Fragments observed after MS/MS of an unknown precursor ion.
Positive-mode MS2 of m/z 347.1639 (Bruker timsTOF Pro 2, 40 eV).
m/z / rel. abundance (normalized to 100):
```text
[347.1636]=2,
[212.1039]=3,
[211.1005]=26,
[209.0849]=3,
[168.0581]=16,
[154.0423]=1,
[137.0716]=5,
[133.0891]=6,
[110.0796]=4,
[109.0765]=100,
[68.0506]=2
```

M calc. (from [M+H]+): 347.1639 - 1.0073 = 346.1566 Da
Elemental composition C18H23ClN4O (+1.7 ppm, RDBE 9), picked from 65 formulas within 10 ppm.
Main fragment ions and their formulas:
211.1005 C11H16ClN2+, loss of C7H8N2O
168.0581 C9H11ClN+, loss of C9H13N3O
137.0716 C7H9N2O+, loss of C11H15ClN2
133.0891 C9H11N+, loss of C9H13ClN3O
109.0765 C6H9N2+, loss of C12H15ClN2O
Fragment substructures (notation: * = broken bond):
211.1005 *N1CCN(c2cccc(Cl)c2C)CC1
137.0716 *C(=O)Cc1c(C)n[nH]c1C
109.0765 *Cc1c(C)n[nH]c1C
Hence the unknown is c1ccc(N2CCN(C(=O)Cc3c(C)n[nH]c3C)CC2)c(C)c1Cl, corresponding to C18H23ClN4O.
